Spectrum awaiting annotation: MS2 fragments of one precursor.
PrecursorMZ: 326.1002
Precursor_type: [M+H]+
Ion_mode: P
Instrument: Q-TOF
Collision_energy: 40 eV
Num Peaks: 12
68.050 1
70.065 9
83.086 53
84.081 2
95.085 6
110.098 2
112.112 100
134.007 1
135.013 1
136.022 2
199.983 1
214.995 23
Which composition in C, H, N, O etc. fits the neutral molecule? C14H19N3O2S2
Structural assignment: CC1(C)CNCCC1NS(=O)(=O)c1cnc2ccsc2c1
